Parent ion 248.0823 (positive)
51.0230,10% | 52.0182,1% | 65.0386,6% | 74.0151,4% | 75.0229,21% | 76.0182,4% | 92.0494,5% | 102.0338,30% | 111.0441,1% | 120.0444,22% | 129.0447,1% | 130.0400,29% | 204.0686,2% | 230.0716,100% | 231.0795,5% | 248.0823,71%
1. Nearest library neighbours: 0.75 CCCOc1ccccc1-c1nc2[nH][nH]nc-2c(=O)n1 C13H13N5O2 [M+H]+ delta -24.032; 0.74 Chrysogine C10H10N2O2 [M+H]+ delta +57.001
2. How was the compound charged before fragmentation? [M+H]+
3. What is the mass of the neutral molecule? 247.0746
4. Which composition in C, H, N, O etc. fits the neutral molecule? C15H9N3O
5. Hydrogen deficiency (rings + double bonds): 13
6. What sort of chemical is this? Organoheterocyclic compounds > Diazanaphthalenes > Benzodiazines
7. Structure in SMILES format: O=Nc1c2[nH]c3ccccc3nc-2c2ccccc12
8. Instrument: Orbitrap ID-X, MSn scans merged into one pseudo-MS2
9. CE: stepped or merged NCE 20/40/45/60
